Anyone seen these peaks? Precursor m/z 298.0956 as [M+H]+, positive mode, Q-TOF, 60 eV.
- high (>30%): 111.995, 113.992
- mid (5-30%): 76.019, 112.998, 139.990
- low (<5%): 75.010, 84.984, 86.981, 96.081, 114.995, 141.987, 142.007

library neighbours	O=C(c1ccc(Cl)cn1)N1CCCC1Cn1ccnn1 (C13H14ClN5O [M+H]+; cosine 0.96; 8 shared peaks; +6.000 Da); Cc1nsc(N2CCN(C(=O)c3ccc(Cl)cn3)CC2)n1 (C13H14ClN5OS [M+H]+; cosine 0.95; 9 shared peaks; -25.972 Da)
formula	C13H16ClN3O3
precursor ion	C13H17ClN3O3+
fragments	139.990 C6H3ClNO+, 111.995 C5H3ClN+, 76.019 C5H2N+, 75.010 C5HN+
groups	amide, alcohol, pyridine, piperidine, aryl chloride
smiles	NC(=O)CC1(O)CCCN(C(=O)c2cncc(Cl)c2)C1
